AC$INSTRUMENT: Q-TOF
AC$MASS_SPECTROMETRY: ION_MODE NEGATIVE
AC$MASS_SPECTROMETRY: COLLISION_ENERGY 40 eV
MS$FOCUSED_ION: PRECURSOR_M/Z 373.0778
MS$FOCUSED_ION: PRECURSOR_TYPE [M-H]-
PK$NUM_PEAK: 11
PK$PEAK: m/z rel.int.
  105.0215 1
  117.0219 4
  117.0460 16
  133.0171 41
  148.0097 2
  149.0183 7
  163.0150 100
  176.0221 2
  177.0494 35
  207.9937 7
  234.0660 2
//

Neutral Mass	374.0849
Precursor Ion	C17H14FN4O3S-
Fragments	207.9937 C8H4N2O3S-, 177.0494 C9H9N2S-, 163.0150 C7H3N2O3-, 149.0183 C7H5N2S-, 117.0460 C7H5N2-
Formula	C17H15FN4O3S
Rdbe	12
Groups	amide, nitro, thioether, benzene ring, imidazole, aryl fluoride
Smiles	CCn1c(SCC(=O)Nc2cc([N+](=O)[O-])ccc2F)nc2ccccc21
